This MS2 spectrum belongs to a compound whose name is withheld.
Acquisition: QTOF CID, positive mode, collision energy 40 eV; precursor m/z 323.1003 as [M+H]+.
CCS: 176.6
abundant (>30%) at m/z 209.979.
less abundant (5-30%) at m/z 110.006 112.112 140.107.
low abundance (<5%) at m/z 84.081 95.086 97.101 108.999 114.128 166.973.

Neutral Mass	322.0922
Precursor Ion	C14H19N4OS2+
Fragments	209.979 C7H4N3OS2+; 140.107 C8H14NO+; 114.128 C7H16N+; 112.112 C7H14N+; 95.086 C7H11+
Formula	C14H18N4OS2
Rdbe	8
Groups	urea, thiophene, long alkyl chain
Smiles	O=C(Nc1nnc(-c2ccsc2)s1)N1CCCCCCC1
